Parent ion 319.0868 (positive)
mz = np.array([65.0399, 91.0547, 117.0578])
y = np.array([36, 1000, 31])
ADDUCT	[M+H]+
FORMULA	C14H14N4O3S
FRAGMENTS	91.0547 C7H7+
DIAGNOSTIC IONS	91.0547 = benzyl/tropylium
SMILES	CS(=O)(=O)c1nccn1Cc1nc(Cc2ccccc2)no1
NAME	3-benzyl-5-[(2-methanesulfonyl-1H-imidazol-1-yl)methyl]-1,2,4-oxadiazole
INSTRUMENT	Bruker timsTOF Pro 2
COLLISION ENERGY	60 eV
CCS	168.7
